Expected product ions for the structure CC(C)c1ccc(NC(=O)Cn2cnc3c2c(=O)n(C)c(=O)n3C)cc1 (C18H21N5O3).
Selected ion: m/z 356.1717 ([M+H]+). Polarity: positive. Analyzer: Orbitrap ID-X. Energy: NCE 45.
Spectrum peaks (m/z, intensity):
abundant (> 30 %)	134.0600,181.0722,193.0723,211.0830
less abundant (5–30 %)	106.0649,124.0505,148.1121
low abundance (≤ 5 %)	108.0554,136.0506,146.0965,149.0822,221.0674
